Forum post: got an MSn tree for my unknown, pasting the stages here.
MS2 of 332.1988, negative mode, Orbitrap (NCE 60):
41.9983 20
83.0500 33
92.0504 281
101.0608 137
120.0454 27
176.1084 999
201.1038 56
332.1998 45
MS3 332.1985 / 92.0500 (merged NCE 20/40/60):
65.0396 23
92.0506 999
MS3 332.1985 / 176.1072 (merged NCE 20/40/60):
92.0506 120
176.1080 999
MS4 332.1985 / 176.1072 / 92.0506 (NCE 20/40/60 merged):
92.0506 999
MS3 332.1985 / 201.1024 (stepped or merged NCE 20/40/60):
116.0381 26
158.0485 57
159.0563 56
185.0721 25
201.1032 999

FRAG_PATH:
C18H26N3O3-, minus C12H20N2O3 gives C6H6N-
C18H26N3O3-, minus C7H12N2O2 gives C11H14NO-, minus C5H8O gives C6H6N-
C18H26N3O3-, minus C6H13NO2 gives C12H13N2O-
Adduct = [M-H]-
Formula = C18H27N3O3
Smiles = CC(C)(C)C(=O)Nc1ccccc1C(=O)NCCN1CCOCC1
